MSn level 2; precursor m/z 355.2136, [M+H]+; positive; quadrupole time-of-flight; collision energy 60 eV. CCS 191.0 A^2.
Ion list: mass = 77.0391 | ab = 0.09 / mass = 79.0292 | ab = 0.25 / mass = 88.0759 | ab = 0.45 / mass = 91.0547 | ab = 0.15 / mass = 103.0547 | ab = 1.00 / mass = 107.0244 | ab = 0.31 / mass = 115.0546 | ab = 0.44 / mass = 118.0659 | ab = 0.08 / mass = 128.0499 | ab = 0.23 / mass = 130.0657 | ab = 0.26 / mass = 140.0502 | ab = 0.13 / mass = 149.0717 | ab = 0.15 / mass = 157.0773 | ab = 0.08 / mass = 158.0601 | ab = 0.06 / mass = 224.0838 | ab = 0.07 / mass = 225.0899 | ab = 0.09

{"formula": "C20H26N4O2", "smiles": "CC(C)Cc1nc(C#N)c(NCC(c2ccccc2)N2CCOCC2)o1"}
